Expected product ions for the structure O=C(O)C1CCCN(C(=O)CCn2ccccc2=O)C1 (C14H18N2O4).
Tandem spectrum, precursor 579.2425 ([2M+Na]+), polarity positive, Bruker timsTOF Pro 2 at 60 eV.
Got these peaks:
ProductMz	190.048	206.080	301.117
RelativeIntensity	0.06	0.33	1.00
ion	C8H9NNaO3+	C9H13NNaO3+	C14H18N2NaO4+
Ion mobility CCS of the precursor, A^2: 225.5
